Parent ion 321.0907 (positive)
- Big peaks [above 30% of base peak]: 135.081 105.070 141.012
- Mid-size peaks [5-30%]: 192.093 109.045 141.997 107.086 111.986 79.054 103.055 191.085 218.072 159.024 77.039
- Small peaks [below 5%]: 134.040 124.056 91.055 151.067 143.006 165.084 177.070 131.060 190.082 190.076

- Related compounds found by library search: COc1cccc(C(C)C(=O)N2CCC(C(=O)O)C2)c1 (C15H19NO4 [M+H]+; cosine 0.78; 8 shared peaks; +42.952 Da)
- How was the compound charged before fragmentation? [M+H]+
- Candidate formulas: C15H16N2O4S (+1.1 ppm), C16H17FN2S2 (+5.3 ppm), C15H16F4OS (-7.4 ppm), C12H17ClF4O3 (+10.0 ppm); 78 CHNOPSFCl formulas within 10 ppm
- Deduce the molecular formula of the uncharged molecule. C15H16N2O4S
- Degrees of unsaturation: 9
- Top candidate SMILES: COc1ccc(C)cc1CC(=O)NCc1nc(C(=O)O)cs1
- Instrument: Bruker timsTOF Pro 2
- Which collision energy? 40 eV
- CCS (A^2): 174.6
